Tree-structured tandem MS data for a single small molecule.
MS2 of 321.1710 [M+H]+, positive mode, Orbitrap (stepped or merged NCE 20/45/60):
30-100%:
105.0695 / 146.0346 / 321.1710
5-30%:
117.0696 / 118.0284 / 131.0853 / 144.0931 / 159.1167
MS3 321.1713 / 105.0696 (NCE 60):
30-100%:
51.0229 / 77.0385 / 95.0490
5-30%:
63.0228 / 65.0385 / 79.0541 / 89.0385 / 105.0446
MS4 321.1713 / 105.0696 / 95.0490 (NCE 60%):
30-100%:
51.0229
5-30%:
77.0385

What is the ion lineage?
C19H21N4O+, minus C11H12N4O gives C8H9+
State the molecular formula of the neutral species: C19H20N4O. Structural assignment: Cc1ccccc1C1CCN(C(=O)c2ccc3n[nH]nc3c2)CC1.
